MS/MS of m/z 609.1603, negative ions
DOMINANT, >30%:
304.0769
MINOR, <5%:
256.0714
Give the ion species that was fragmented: [2M-H]-. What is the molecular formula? C12H9F2N7O. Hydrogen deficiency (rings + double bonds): 11. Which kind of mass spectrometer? Bruker timsTOF Pro 2. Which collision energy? 20 eV. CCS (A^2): 220.9.
